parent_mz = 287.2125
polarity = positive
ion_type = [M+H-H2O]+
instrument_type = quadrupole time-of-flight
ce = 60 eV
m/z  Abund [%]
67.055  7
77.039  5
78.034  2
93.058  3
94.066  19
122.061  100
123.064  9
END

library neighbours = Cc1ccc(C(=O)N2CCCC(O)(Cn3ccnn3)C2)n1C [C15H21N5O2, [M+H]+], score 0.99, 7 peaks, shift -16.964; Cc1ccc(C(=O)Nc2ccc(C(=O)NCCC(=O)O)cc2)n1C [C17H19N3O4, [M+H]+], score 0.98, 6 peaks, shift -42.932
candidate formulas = C18H28N2O2 (+2.3 ppm), C17H33ClO2 (-3.7 ppm), C13H29ClN6 (+5.1 ppm); 9 CHNOPSFCl formulas within 10 ppm
formula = C18H28N2O2
smiles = Cc1ccc(C(=O)N2CCCC2C2CCCCC2(C)O)n1C
